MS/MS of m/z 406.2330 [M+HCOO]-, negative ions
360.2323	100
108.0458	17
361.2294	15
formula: C20H31N3O3
smiles: c1(=O)cccc(C(=O)NCC2(N3CCOC(C)(C)C3)CCCCC2)n1C
instrument: Bruker timsTOF Pro 2
collision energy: 20/40/60 eV combined
ccs: 202.0
